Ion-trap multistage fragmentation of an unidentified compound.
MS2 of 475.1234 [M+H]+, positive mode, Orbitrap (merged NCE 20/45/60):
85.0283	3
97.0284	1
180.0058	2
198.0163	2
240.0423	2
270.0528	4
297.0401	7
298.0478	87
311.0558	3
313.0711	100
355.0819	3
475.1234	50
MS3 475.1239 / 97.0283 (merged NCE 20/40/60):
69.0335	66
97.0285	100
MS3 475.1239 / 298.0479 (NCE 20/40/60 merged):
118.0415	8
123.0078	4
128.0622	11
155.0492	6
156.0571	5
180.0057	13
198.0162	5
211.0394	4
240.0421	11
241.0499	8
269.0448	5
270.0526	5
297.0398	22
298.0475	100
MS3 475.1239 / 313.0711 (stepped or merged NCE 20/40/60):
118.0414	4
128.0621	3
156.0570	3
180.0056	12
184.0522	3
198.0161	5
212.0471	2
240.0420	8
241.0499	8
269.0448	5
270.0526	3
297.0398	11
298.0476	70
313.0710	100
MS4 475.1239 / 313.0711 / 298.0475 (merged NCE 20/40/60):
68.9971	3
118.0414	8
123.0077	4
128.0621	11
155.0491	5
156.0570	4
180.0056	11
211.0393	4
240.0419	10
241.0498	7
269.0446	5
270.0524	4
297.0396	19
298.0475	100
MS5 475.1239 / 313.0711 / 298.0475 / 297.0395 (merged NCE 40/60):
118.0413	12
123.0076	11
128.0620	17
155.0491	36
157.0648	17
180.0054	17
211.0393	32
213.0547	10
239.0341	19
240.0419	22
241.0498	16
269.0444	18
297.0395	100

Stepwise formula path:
C23H23O11+, minus C18H18O9 gives C5H5O2+
C23H23O11+, minus C7H13O5 gives C16H10O6+
C23H23O11+, minus C6H10O5 gives C17H13O6+, minus CH3 gives C16H10O6+, minus H gives C16H9O6+
formula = C23H22O11
name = 5-Methoxy-4'-(beta-D-glucopyranosyloxy)-6,7-(methylenedioxy)isoflavone
smiles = COc1c2c(cc3occ(-c4ccc(OC5OC(CO)C(O)C(O)C5O)cc4)c(=O)c13)OCO2
